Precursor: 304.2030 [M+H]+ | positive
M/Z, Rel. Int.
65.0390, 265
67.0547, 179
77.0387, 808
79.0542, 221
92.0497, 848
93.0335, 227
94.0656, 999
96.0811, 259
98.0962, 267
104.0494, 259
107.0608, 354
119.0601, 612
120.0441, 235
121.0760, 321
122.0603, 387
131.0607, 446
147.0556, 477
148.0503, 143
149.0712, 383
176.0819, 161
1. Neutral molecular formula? C17H25N3O2
2. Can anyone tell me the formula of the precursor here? C17H26N3O2+
3. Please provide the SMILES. CC(C)C1(CO)CCCN(C(=O)c2cncnc2C2CC2)C1
4. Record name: [1-(4-cyclopropylpyrimidine-5-carbonyl)-3-(propan-2-yl)piperidin-3-yl]methanol
5. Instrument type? Bruker timsTOF Pro 2
6. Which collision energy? 60 eV
7. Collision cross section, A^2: 174.0
